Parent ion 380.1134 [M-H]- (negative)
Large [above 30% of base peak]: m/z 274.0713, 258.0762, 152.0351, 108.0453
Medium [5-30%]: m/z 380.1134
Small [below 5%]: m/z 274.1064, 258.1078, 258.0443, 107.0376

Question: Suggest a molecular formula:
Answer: C21H19NO6
Question: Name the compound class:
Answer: Benzene and substituted derivatives / Phenylmethylamines
Question: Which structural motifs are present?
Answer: carboxylic acid, phenol, aniline nitrogen, benzene ring
Question: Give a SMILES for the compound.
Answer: O=C(O)c1cc(N(Cc2ccccc2O)Cc2cc(O)ccc2O)ccc1O
Question: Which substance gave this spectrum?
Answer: Lavendustin A
Question: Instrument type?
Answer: Orbitrap ID-X
Question: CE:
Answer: NCE 15/20/60 merged
